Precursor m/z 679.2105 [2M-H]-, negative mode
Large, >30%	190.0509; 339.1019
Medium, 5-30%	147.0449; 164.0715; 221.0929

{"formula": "C15H20N2O5S", "smiles": "CN(C(=O)NC(Cc1ccccc1)C(=O)O)C1CCS(=O)(=O)C1", "instrument": "Bruker timsTOF Pro 2", "collision_energy": "40 eV", "ccs": "260.8"}
